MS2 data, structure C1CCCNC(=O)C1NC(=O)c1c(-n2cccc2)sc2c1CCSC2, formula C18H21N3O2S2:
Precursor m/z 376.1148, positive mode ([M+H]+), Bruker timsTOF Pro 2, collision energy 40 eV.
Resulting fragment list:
strong (>30%): 248.020 202.033 180.978
medium (5-30%): 250.017 220.025 215.040 187.045 152.984 84.081
weak (<5%): 188.030 186.038 129.103
